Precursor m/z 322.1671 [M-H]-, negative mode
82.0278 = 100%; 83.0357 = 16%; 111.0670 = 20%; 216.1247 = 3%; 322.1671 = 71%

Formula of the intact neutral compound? C18H21N5O. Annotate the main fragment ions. 83.0357 C2H3N4-, 82.0278 C2H2N4-. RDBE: 11. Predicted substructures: aniline nitrogen; benzene ring. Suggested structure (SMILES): CCOc1ccc(CNc2ccc(CNc3ncn[nH]3)cc2)cc1. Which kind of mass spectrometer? Orbitrap ID-X. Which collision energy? merged NCE 20/30/45/60.
